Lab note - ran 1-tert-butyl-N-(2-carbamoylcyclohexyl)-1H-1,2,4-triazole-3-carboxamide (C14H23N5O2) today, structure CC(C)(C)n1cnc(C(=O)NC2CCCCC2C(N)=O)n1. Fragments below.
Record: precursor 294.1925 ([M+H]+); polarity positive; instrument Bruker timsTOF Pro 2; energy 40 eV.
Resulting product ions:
Peak m/z  Abundance Ion
=============================
79.0550   0.14      C6H7+
81.0706   0.54      C6H9+
96.0198   0.07      C3H2N3O+
109.0652  1.00      C7H9O+
113.0462  0.20      C3H5N4O+
221.1044  0.03      C10H13N4O2+
CCS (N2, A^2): 174.5
